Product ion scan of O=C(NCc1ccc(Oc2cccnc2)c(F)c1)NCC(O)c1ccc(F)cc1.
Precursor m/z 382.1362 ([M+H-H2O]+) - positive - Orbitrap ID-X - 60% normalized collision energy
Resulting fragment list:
abundant: 78.034,79.041,91.054,96.044,118.065,138.071,202.066,245.072
less abundant: 51.023,117.057,121.045,125.039,154.065,174.071,182.060,198.091
